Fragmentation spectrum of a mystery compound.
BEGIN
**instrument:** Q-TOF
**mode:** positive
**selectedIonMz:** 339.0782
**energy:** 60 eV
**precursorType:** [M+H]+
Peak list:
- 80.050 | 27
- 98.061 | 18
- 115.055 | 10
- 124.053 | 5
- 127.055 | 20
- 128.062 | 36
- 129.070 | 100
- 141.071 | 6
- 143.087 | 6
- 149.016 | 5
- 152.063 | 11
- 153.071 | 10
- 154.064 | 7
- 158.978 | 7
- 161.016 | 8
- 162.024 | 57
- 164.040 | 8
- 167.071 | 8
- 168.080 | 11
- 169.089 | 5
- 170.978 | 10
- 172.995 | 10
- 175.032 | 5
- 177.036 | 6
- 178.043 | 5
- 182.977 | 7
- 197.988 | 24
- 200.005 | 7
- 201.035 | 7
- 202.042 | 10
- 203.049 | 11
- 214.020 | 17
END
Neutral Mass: 338.0701
Precursor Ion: C15H17Cl2N4O+
Fragments: 214.020 C10H10Cl2N+; 197.988 C9H6Cl2N+; 162.024 C10H7Cl+; 129.070 C10H9+; 128.062 C10H8+; 127.055 C10H7+; 98.061 C5H8NO+; 80.050 C5H6N+
Formula: C15H16Cl2N4O
Rdbe: 9
Groups: amide, benzene ring, aryl chloride
Smiles: CCn1cc(C(=O)N2CCc3cc(Cl)cc(Cl)c3C2C)nn1
